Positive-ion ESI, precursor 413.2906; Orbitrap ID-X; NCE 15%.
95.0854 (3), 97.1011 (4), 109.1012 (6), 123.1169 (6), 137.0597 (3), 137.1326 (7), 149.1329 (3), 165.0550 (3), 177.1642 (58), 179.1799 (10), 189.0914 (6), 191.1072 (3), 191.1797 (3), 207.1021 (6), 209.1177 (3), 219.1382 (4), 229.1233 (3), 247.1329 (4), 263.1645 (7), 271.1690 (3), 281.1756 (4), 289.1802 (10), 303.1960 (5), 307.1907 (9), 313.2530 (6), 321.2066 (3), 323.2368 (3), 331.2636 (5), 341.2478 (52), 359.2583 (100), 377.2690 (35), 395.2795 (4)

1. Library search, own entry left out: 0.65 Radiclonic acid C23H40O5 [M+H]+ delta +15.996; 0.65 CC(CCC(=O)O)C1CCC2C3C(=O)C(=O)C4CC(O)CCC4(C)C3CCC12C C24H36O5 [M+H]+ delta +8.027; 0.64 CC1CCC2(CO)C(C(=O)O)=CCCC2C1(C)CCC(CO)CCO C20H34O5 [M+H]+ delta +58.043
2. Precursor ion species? [M+H]+
3. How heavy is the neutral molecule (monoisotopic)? 412.2825
4. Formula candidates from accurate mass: C19H37ClN8 (+0.9 ppm), C23H40O6 (+2.0 ppm), C21H37FN4O3 (-4.0 ppm); 21 CHNOPSFCl formulas within 5 ppm
5. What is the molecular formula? C23H40O6
6. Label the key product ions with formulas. 377.2690 C23H37O4+, 359.2583 C23H35O3+, 341.2478 C23H33O2+, 307.1907 C18H27O4+, 289.1802 C18H25O3+, 263.1645 C16H23O3+, 179.1799 C13H23+, 177.1642 C13H21+
7. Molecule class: Lipids and lipid-like molecules > Prenol lipids > Diterpenoids
8. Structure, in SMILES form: CC(=CC(C)CC(CO)CC(C)CC(C)C(C)O)C=C(CC(C)C(=O)O)C(=O)O
